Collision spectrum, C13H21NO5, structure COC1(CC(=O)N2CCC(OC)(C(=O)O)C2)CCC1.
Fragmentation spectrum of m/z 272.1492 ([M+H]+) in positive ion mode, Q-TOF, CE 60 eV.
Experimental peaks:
strong [> 30 %]: m/z 100.076 / 100.039 / 98.060 / 85.016 / 82.065 / 72.045 / 68.049
medium [5–30 %]: m/z 97.029 / 94.028 / 86.060 / 83.036 / 71.049 / 70.030 / 69.057 / 69.034 / 67.041
Collision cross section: 160.0
